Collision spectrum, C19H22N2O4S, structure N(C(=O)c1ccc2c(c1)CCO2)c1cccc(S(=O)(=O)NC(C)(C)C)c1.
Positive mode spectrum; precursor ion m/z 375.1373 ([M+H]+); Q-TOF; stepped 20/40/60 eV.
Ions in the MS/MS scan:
Dominant [> 30 %]: [147.044; 196.076; 319.076]
Intermediate [5–30 %]: [91.055; 119.050; 178.066; 210.092; 238.087]
